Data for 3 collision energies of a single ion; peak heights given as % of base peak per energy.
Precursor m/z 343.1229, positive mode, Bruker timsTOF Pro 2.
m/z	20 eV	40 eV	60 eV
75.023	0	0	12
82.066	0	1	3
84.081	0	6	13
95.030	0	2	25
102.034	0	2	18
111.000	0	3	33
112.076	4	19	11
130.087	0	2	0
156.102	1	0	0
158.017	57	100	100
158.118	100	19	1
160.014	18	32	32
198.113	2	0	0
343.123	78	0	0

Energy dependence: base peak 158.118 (C8H16NO2+) at low CE -> 158.017 (C7H6ClFN+) at high CE.
{"adduct": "[M+H]+", "fragments": "158.118 C8H16NO2+; 158.017 C7H6ClFN+; 112.076 C6H10NO+; 111.000 C6H4Cl+; 102.034 C7H4N+; 95.030 C6H4F+; 84.081 C5H10N+; 75.023 C6H3+", "formula": "C16H20ClFN2O3", "smiles": "CCOC(=O)C1CCN(C(=O)CNc2c(F)cccc2Cl)CC1"}
